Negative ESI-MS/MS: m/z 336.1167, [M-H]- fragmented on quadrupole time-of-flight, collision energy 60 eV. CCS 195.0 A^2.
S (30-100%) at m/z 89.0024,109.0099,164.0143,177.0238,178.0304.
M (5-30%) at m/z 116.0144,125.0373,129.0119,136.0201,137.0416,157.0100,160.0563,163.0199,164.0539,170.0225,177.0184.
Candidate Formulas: C16H17F2N3O3 (+0.5 ppm), C9H17F2N9OS (-1.5 ppm), C12H24N3O4PS (+4.3 ppm), C11H23F3NO5P (-7.8 ppm); 60 CHNOPSFCl formulas within 10 ppm
Formula: C16H17F2N3O3
Smiles: Cc1cc(CN2CCN(C(=O)c3c(F)ccc(O)c3F)CC2)on1
